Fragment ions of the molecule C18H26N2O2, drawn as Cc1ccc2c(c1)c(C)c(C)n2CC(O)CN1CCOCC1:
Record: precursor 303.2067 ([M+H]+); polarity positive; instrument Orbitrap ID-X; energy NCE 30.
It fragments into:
high: 100.0755 [C5H10NO+] 144.1017 [C7H14NO2+] 174.1277 [C12H16N+]
mid: 172.1121 [C12H14N+] 198.1276 [C14H16N+] 303.2066 [C18H27N2O2+]
low: 216.1384 [C14H18NO+]
